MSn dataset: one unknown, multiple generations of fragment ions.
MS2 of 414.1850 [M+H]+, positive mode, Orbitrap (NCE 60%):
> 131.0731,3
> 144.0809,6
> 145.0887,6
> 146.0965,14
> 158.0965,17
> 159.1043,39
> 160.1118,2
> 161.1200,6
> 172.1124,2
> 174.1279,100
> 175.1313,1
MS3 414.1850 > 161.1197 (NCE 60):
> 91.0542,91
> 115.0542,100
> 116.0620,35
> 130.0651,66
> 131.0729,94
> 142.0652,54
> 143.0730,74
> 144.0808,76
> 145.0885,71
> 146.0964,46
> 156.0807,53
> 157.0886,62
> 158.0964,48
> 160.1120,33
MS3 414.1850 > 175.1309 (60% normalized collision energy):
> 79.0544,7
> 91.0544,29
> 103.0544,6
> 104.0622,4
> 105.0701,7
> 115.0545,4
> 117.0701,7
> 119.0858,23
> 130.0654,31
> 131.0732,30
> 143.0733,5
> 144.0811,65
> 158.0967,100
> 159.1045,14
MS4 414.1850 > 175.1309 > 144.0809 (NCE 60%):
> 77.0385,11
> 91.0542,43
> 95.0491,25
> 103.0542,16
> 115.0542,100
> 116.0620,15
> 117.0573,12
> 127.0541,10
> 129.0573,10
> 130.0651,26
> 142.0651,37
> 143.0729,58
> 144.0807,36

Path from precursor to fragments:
C22H28N3O3S+ -(C11H13N2O3S)-> C11H15N+
{"formula": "C22H27N3O3S", "smiles": "Cc1cc(C)c2c(c1)N(CC(=O)N1c3ccc(S(N)(=O)=O)cc3CC1C)CCC2"}
